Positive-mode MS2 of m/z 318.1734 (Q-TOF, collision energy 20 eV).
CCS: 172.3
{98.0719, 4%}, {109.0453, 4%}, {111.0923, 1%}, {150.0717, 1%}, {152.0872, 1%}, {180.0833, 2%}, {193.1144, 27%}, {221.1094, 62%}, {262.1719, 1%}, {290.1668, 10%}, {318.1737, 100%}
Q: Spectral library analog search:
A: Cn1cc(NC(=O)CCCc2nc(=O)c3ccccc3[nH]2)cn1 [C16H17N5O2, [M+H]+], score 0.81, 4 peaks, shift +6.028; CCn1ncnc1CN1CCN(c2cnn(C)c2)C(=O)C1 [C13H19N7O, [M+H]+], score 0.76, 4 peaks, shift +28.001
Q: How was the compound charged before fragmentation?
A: [M+H]+
Q: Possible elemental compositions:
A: C18H24ClN3 (+0.8 ppm), C16H20FN5O (+2.9 ppm), C15H24FNO5 (+7.2 ppm); 23 CHNOPSFCl formulas within 10 ppm
Q: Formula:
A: C16H20FN5O
Q: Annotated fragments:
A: 221.1094 C12H14FN2O+; 193.1144 C11H14FN2+; 109.0453 C7H6F+; 98.0719 C4H8N3+
Q: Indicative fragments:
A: 109.0453 = fluorobenzyl
Q: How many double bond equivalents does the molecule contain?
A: 9
Q: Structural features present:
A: lactam; tertiary amine; benzene ring; piperazine; aryl fluoride
Q: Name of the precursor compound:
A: 4-[(1-ethyl-1H-1,2,3-triazol-5-yl)methyl]-1-[(3-fluorophenyl)methyl]piperazin-2-one
Q: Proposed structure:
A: CCn1nncc1CN1CCN(Cc2cccc(F)c2)C(=O)C1
